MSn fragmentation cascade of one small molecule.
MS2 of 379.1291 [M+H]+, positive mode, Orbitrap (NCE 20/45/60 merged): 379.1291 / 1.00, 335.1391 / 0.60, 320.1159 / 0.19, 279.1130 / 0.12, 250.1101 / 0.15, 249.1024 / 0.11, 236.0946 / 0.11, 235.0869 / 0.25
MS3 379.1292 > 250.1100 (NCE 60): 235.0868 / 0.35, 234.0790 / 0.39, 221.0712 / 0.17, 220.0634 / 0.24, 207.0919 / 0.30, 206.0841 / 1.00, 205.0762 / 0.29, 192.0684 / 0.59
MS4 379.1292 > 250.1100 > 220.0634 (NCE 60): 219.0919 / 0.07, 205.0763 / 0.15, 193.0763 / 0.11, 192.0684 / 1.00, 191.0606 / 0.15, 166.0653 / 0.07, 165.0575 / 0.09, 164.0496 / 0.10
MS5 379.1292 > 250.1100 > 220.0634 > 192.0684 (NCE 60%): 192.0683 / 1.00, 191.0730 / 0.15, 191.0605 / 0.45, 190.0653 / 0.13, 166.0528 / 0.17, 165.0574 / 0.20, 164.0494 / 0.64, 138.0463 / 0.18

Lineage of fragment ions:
C21H19N2O5+ -(C5H5O4)-> C16H14N2O+ -(C2H6)-> C14H8N2O+ -(CO)-> C13H8N2+
1. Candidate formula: C21H18N2O5
2. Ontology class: Camptothecins
3. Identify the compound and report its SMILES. CCC1(O)C(=O)OCc2c1cc1n(c2=O)Cc2cc3c(OC)cccc3nc2-1
4. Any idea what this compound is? 9-Methoxycamptothecin
5. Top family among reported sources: Icacinaceae
